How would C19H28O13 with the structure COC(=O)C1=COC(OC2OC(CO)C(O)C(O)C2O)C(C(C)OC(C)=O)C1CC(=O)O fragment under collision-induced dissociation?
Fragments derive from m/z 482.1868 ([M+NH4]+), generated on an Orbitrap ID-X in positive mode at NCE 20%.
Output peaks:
225.0762:999 <C11H13O5+>; 165.0549:465 <C9H9O3+>; 243.0866:345 <C11H15O6+>; 211.0607:277 <C10H11O5+>; 151.0392:187 <C8H7O3+>; 207.0656:105 <C11H11O4+>; 193.0498:79 <C10H9O4+>; 229.0711:72 <C10H13O6+>
